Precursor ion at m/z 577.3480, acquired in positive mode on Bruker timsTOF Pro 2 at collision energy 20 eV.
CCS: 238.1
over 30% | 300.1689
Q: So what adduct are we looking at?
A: [2M+Na]+
Q: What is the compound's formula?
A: C15H23N3O2
Q: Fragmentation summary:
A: 300.1689 C15H23N3NaO2+
